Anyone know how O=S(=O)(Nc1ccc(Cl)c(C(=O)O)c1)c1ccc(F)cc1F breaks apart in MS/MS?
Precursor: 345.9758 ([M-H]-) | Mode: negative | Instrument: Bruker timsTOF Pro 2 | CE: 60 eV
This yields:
88.0188 (rel. int. 5.0) [C6H2N-]
89.0045 (rel. int. 4.6)
89.0283 (rel. int. 12.5)
93.0153 (rel. int. 40.5)
107.9922 (rel. int. 4.0)
108.0260 (rel. int. 24.9)
113.0205 (rel. int. 95.3) [C6H3F2-]
123.9946 (rel. int. 6.1) [C6H3ClN-]
125.0037 (rel. int. 33.6)
126.0113 (rel. int. 19.5) [C6H5ClN-]
162.0345 (rel. int. 40.0)
176.9827 (rel. int. 6.7) [C6H3F2O2S-]
181.0318 (rel. int. 16.2)
182.0418 (rel. int. 100.0)
218.0169 (rel. int. 5.5)
CCS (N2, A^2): 168.1
